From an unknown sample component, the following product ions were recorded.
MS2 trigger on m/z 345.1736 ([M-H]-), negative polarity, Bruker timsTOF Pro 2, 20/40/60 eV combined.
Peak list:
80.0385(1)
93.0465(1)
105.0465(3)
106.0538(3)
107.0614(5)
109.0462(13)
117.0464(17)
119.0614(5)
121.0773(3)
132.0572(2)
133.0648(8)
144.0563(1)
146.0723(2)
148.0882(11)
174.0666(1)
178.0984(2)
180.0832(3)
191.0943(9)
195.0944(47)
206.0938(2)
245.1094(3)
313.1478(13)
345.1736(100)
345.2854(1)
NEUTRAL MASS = 346.1805
PRECURSOR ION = C18H22FN4O2-
FRAGMENTS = 313.1478 C17H18FN4O-, 195.0944 C10H12FN2O-, 148.0882 C8H10N3-, 117.0464 C7H5N2-, 109.0462 C7H6F-
NEUTRAL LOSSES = CH4O (methanol) to 313.1478
FORMULA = C18H23FN4O2
RDBE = 9
GROUPS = amide; methoxy; tertiary amine; benzene ring; pyrrolidine; imidazole; aryl fluoride
SMILES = COC1CC(c2ncc[nH]2)N(CC(=O)NCc2ccc(C)c(F)c2)C1
